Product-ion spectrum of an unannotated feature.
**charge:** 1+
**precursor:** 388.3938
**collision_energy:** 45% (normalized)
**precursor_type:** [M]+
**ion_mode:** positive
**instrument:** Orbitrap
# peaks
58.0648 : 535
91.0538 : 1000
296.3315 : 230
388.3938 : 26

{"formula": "C27H50N+", "smiles": "CCCCCCCCCCCCCCCCCC[N+](C)(C)Cc1ccccc1", "name": "N-Benzyldimethylstearyl ammonium"}
